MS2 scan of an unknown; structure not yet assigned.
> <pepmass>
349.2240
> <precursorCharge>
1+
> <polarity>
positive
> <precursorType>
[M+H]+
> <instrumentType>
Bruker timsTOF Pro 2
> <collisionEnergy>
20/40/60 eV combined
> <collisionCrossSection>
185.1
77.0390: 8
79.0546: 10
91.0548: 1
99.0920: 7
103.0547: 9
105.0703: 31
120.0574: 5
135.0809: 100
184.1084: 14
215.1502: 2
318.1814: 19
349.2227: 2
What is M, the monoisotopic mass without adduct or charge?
348.2161
Formula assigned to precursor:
C18H29N4O3+
Annotated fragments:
318.1814 C17H24N3O3+, 184.1084 C8H14N3O2+, 135.0809 C9H11O+, 105.0703 C8H9+, 79.0546 C6H7+
Any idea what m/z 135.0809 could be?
C9H11O+
List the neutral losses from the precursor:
CH5N (methylamine) to 318.1814
Key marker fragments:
77.0390 = phenyl
Chemical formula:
C18H28N4O3
In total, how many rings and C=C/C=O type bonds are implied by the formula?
7
Substructures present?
amide; methoxy; tertiary amine; urea; benzene ring; piperazine
2D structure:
CNC(=O)NC(=O)CCN1CCN(C(C)c2ccccc2OC)CC1
